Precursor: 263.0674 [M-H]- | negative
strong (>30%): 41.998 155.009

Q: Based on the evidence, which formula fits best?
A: C12H12N2O5
Q: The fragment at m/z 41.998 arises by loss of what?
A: C11H11NO4
Q: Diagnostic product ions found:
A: 41.998 = cyanate
Q: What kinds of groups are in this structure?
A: carboxylic acid; imide; urea; carbamate; benzene ring
Q: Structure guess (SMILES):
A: O=C(O)C1CNC(=O)N1C(=O)OCc1ccccc1
Q: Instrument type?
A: Orbitrap ID-X
Q: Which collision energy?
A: NCE 15%
